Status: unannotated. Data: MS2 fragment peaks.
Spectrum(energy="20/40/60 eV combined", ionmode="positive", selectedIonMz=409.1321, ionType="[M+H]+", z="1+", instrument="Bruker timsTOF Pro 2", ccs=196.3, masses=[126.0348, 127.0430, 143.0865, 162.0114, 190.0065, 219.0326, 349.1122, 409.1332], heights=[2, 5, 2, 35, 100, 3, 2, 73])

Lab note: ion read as [M+H]+, so M = 409.1321 - 1.0073 = 408.1248 Da.
Taking C23H21ClN2O3 from the 195 candidates at 10 ppm (+1.8 ppm error, RDBE 14).
Explaining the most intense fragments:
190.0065 C10H5ClNO+, loss of C13H17NO2
162.0114 C9H5ClN+, loss of C14H17NO3
127.0430 C9H5N+, loss of C14H17ClNO3
Pretty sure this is COC(=O)C1(c2ccccc2)CCN(C(=O)c2cc(Cl)cc3cccnc23)CC1 - formula checks out as C23H21ClN2O3.
